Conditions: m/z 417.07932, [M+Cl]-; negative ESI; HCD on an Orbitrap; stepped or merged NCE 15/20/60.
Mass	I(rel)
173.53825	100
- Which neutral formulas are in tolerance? C19H18N4O3S (-0.1 ppm), C21H19ClF4 (-3.2 ppm), C19H21ClF2N2S (+4.5 ppm); 72 CHNOPSFCl formulas within 5 ppm
- Composition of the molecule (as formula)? C19H18N4O3S
